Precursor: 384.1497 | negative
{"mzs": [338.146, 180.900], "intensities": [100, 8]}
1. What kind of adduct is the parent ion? [M+HCOO]-
2. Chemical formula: C18H21N5S
3. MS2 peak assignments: 338.146 C18H20N5S-
4. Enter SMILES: c1csc(C2CCN(CCNc3ncnc4cnccc34)CC2)c1
5. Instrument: Orbitrap ID-X
6. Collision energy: 20% (normalized)
